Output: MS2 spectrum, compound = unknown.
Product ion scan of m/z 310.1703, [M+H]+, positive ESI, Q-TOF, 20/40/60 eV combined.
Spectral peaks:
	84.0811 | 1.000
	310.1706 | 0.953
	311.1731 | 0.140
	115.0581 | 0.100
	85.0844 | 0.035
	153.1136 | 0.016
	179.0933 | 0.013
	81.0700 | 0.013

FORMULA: C14H23N5OS
GROUPS: amide, secondary amine, thioether, piperidine
NAME: N-[(2-methylthiolan-2-yl)methyl]-1-(piperidin-3-yl)-1H-1,2,4-triazole-3-carboxamide
SMILES: N1CCCC(n2cnc(C(=O)NCC3(C)CCCS3)n2)C1
